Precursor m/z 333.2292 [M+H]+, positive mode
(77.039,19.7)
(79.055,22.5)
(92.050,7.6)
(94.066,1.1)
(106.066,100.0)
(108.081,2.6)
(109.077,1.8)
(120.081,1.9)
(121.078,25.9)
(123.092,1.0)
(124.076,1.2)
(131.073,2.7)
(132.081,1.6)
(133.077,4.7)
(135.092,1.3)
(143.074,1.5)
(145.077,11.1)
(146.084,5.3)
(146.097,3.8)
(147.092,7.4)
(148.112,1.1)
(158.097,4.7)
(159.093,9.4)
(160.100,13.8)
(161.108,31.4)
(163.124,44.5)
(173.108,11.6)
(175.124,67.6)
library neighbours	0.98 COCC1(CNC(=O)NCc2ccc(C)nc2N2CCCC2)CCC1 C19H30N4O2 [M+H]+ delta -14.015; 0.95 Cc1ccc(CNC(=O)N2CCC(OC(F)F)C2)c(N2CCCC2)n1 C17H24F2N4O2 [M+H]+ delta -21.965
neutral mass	332.2212
formula	C18H28N4O2
smiles	Cc1ccc(CNC(=O)NCC2CCC(O)C2)c(N2CCCC2)n1
name	3-[(3-hydroxycyclopentyl)methyl]-1-{[6-methyl-2-(pyrrolidin-1-yl)pyridin-3-yl]methyl}urea
instrument	Bruker timsTOF Pro 2
collision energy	60 eV
ccs	183.8
